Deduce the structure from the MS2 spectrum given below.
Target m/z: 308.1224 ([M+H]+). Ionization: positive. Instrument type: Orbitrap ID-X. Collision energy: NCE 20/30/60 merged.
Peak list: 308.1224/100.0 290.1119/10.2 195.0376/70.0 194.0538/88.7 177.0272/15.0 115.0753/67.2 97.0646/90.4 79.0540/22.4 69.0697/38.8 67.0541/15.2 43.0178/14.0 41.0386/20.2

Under [M+H]+, neutral M equals 308.1224 - 1.0073 = 307.1151 Da.
Of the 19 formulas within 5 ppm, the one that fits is C12H16F3N3O3 (+2.4 ppm, RDBE 5).
The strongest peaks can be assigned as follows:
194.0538 C6H7F3N3O+, loss of C6H10O2
115.0753 C6H11O2+, loss of C6H6F3N3O
97.0646 C6H9O+, loss of C6H8F3N3O2
79.0540 C6H7+, loss of C6H10F3N3O3
69.0697 C5H9+, loss of C7H8F3N3O3
67.0541 C5H7+, loss of C7H10F3N3O3
41.0386 C3H5+, loss of C9H12F3N3O3
Interpreted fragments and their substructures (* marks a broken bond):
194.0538 *NC(=O)c1n[nH]c(C(F)(F)F)c1C
115.0753 *C1(CCO)CCOC1
97.0646 *CCC1(*)CCOC1
The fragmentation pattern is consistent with Cc1c(C(=O)NC2(CCO)CCOC2)n[nH]c1C(F)(F)F, formula C12H16F3N3O3.
